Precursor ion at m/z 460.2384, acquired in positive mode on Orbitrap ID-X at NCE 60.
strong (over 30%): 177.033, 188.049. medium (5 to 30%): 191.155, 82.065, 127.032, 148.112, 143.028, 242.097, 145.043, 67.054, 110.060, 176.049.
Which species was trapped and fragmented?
[M+H]+
Neutral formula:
C23H33N5O3S
Assigned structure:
CCn1cnc(S(=O)(=O)N2CCC(C(=O)N3CCN(c4cc(C)ccc4C)CC3)CC2)c1
Chemical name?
1-(2,5-DIMETHYLPHENYL)-4-{1-[(1-ETHYL-1H-IMIDAZOL-4-YL)SULFONYL]PIPERIDINE-4-CARBONYL}PIPERAZINE
